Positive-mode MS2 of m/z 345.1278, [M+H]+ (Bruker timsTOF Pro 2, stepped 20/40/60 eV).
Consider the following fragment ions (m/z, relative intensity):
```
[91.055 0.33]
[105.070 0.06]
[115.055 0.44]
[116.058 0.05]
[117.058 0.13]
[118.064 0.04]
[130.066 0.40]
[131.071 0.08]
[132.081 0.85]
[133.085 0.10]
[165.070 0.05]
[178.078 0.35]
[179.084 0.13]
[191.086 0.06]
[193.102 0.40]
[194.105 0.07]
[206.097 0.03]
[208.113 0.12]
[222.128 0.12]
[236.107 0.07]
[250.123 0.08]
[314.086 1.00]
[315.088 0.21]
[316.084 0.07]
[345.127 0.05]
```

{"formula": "C18H20N2O3S", "smiles": "c1cccc(C2CN(C(=O)CS(=O)(=O)NC)Cc3ccccc32)c1"}
